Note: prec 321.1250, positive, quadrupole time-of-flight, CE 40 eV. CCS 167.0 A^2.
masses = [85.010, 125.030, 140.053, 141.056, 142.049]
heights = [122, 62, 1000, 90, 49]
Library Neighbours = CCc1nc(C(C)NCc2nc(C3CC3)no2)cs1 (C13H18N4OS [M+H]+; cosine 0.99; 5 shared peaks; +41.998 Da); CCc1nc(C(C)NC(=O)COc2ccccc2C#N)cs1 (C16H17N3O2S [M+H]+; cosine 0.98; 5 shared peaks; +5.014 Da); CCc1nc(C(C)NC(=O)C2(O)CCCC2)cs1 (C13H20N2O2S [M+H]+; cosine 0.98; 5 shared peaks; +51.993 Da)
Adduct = [M+H]+
Neutral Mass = 320.1170
Candidate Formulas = C14H19F3N2OS (+2.2 ppm), C12H22ClN4O2P (+2.6 ppm), C16H17F5O (-7.0 ppm), C14H25ClN2S2 (+9.2 ppm); 58 CHNOPSFCl formulas within 10 ppm
Formula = C14H19F3N2OS
Precursor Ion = C14H20F3N2OS+
Rdbe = 5
Smiles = CCc1nc(C(C)NC(=O)C2(C(F)(F)F)CCCC2)cs1
